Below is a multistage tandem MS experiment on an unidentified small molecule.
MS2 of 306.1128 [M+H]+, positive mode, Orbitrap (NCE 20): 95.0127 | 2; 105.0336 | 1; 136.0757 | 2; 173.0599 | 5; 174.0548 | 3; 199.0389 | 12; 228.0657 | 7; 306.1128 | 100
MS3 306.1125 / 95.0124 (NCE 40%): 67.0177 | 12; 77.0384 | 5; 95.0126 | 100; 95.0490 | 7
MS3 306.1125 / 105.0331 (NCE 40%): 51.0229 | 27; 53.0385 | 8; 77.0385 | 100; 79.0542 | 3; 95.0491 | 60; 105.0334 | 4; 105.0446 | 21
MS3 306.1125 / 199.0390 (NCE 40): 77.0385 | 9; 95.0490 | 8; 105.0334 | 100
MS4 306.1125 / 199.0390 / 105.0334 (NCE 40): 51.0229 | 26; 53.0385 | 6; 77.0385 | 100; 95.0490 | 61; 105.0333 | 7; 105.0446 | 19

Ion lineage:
C19H16NO3+, minus C14H13NO gives C5H3O2+
C19H16NO3+, minus C12H11NO2 gives C7H5O+
C19H16NO3+, minus C7H9N gives C12H7O3+, minus C5H2O2 gives C7H5O+
{"formula": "C19H15NO3", "smiles": "Cc1cccc(NC(=O)c2ccc(C(=O)c3ccccc3)o2)c1"}
